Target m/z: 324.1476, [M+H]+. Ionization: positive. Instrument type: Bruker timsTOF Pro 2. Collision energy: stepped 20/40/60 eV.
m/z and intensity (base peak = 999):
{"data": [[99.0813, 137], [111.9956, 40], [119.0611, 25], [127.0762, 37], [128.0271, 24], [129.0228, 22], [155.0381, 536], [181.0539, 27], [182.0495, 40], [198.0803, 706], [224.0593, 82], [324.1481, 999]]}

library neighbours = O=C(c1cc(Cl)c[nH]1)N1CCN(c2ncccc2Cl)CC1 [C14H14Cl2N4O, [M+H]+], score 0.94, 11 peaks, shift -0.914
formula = C16H22ClN3O2
fragments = 198.0803 C9H13ClN3+; 155.0381 C7H8ClN2+; 99.0813 C6H11O+
groups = amide; pyridine; piperazine; aryl chloride
smiles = CC1OCCCC1C(=O)N1CCN(c2ncccc2Cl)CC1
